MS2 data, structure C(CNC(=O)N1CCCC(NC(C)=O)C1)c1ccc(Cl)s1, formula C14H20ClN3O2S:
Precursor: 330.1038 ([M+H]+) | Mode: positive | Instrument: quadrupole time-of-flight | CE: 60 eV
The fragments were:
over 30%: [84.081]
5 to 30%: [82.065, 100.077, 126.092, 127.087]
up to 5%: [84.045, 109.011, 110.019, 110.061, 144.988, 169.098]
CCS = 168.6
